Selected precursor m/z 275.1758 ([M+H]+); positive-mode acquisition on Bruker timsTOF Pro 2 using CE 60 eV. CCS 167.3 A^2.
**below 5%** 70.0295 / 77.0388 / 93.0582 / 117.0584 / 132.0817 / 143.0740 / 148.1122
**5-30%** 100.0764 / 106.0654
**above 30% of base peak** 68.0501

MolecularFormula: C16H22N2O2. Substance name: 1-[(2R,4R)-4-methoxypyrrolidine-2-carbonyl]-3,3-dimethyl-2,3-dihydro-1H-indole. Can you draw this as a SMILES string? COC1CNC(C(=O)N2CC(C)(C)c3ccccc32)C1.
